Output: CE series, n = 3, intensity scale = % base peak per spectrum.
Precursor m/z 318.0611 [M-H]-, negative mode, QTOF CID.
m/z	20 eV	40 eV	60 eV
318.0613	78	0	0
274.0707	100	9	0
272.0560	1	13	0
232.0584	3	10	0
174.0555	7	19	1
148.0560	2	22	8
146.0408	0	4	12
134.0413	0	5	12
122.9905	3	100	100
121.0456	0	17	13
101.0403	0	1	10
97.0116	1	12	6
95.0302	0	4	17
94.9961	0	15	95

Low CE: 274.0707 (C15H13FNOS-) most intense. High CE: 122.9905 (C6H3OS-) most intense.
formula: C16H14FNO3S
smiles: O=C(O)c1ccc(F)c2c1CN(C(=O)Cc1ccsc1)CC2
name: 5-fluoro-2-[2-(thiophen-3-yl)acetyl]-1,2,3,4-tetrahydroisoquinoline-8-carboxylic acid
